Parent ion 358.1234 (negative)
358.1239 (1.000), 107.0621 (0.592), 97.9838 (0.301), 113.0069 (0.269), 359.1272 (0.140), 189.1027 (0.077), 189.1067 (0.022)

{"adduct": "[M-H]-", "candidate_formulas": "C18H21N3O3S (+0.9 ppm), C15H22FN3O4S (-2.3 ppm), C15H25N3O3S2 (-8.5 ppm); 79 CHNOPSFCl formulas within 10 ppm", "formula": "C18H21N3O3S", "fragments": "189.1027 C11H13N2O-; 113.0069 C5H5OS-; 107.0621 C6H7N2-", "groups": "amide, methoxy, pyridine, piperidine, thiophene", "smiles": "COc1csc(C(=O)N2CCCC(C(=O)Nc3ccc(C)cn3)C2)c1", "instrument": "Bruker timsTOF Pro 2", "collision_energy": "stepped 20/40/60 eV", "ccs": "185.5"}
